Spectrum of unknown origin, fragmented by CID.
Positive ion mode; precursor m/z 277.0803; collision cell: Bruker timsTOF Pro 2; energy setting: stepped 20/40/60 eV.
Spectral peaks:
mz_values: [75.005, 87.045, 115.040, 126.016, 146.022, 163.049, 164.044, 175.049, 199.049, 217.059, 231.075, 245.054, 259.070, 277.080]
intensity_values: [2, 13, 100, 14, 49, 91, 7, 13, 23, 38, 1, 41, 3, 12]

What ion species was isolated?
[M+H]+
Composition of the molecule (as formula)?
C11H11F3N2O3
Resolved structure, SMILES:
COC(=O)CCC(=O)Nc1cc(C(F)(F)F)ccn1
